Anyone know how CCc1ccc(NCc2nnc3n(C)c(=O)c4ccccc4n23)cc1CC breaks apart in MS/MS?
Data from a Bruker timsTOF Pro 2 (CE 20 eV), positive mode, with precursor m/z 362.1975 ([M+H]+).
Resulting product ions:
m/e,Intensity,annotation
162.1287,336,C11H16N+
201.0779,637,C10H9N4O+
213.0778,1000,C11H9N4O+
362.1981,362,C21H24N5O+
CCS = 192.7
